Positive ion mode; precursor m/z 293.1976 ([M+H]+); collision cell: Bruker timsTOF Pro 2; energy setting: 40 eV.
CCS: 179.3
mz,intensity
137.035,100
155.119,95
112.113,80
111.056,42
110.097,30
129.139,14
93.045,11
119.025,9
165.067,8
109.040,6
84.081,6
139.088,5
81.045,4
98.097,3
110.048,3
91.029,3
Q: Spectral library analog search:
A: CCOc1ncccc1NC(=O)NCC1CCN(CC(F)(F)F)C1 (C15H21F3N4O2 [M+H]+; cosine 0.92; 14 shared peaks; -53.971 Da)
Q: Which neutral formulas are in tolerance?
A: C15H24N4O2 (+1.4 ppm), C15H32OS2 (+3.0 ppm), C10H25ClN8 (+4.3 ppm), C8H21FN10O (+6.6 ppm); 10 CHNOPSFCl formulas within 10 ppm
Q: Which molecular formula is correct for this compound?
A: C15H24N4O2
Q: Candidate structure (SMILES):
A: CCOc1ncccc1NC(=O)NCC1CCCN(C)C1
Q: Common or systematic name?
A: 3-(2-ethoxypyridin-3-yl)-1-[(1-methylpiperidin-3-yl)methyl]urea
